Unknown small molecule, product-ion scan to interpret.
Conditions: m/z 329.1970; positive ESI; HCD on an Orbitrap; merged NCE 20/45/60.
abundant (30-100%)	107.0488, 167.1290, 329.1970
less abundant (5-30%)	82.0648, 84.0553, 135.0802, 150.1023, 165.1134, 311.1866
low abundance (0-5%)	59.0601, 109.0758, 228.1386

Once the [M+H]+ adduct is accounted for, M = 329.1970 - 1.0073 = 328.1897 Da.
16 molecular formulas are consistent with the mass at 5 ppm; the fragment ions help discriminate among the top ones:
C18H24N4O2 -0.6 ppm, 100%
C13H25ClN8 +2.0 ppm, 77%
C11H24N10S -2.7 ppm, 66%
C11H21FN10O +4.1 ppm, 97%
C15H25FN4O3 -4.1 ppm, 98%
The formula C18H24N4O2 best accounts for the observed fragments, at -0.6 ppm and RDBE 9.
Peak-by-peak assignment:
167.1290 C8H15N4+, loss of C10H10O2
165.1134 C8H13N4+, loss of C10H12O2
150.1023 C8H12N3+, loss of C10H13NO2
135.0802 C9H11O+, loss of C9H14N4O
107.0488 C7H7O+, loss of C11H18N4O; hydroxybenzyl
84.0553 C3H6N3+, loss of C15H19NO2
82.0648 C5H8N+, loss of C13H17N3O2
Proposed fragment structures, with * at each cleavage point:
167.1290 *N1CCC(c2nncn2C)CC1
165.1134 *N1CCC(c2nncn2C)CC1
150.1023 *CCC(CC*)c1nncn1C
135.0802 *Cc1ccc(OCC)cc1
So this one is 2-(4-ETHOXYPHENYL)-1-[4-(4-METHYL-4H-1,2,4-TRIAZOL-3-YL)PIPERIDIN-1-YL]ETHAN-1-ONE, C18H24N4O2, with SMILES CCOc1ccc(CC(=O)N2CCC(c3nncn3C)CC2)cc1.
